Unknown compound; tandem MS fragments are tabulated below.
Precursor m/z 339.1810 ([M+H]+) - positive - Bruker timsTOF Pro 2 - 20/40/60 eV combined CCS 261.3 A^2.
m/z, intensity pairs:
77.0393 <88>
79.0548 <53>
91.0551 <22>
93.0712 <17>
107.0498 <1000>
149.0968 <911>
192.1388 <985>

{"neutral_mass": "338.1743", "precursor_ion": "C19H23N4O2+", "formula": "C19H22N4O2", "groups": "tertiary amine; benzene ring; pyridine", "smiles": "CC(C)Oc1cccc(CN(C)Cc2nc(-c3ccccn3)no2)c1"}
